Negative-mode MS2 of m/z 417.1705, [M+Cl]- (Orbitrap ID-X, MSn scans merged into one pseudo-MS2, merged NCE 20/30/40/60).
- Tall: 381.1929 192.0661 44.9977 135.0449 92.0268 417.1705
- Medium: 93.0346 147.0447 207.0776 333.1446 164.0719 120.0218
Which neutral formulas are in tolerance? C21H26N4O3 (+1.6 ppm), C13H27F5N4O3 (+2.0 ppm), C13H30N6O5S (+3.3 ppm), C16H27ClN8O (+3.8 ppm); 32 CHNOPSFCl formulas within 5 ppm
What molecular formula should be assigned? C21H26N4O3
Which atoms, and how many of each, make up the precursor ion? C21H26ClN4O3-
Which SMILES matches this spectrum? COc1cccc(C(=O)NCC(=O)NCC2CCN(c3ccncc3)CC2)c1
